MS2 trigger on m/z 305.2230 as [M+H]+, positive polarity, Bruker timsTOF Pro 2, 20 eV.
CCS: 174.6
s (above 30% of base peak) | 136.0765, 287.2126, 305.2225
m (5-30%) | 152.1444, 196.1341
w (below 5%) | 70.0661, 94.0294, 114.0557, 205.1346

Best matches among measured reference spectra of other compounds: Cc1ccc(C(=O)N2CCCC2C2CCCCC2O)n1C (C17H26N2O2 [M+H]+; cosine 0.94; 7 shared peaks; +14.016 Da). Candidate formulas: C18H28N2O2 (+2.1 ppm), C16H33O3P (-3.3 ppm), C17H33ClO2 (-3.9 ppm), C13H29ClN6 (+4.9 ppm); 9 CHNOPSFCl formulas within 10 ppm. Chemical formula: C18H28N2O2. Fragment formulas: 287.2126 C18H27N2O+, 196.1341 C11H18NO2+, 152.1444 C10H18N+, 136.0765 C8H10NO+, 94.0294 C5H4NO+. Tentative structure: CC(C)n1cccc1C(=O)N1CCCC1C1CCCCC1O.
